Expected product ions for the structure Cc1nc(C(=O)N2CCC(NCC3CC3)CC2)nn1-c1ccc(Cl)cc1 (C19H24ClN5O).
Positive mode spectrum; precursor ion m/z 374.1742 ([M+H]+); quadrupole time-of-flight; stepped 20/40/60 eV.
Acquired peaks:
strong (>30%): 220.028 291.101 374.176
medium (5-30%): 84.081 99.000 151.007 237.055 238.043 249.055 303.102 320.128
weak (<5%): 111.000
CCS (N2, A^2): 194.6
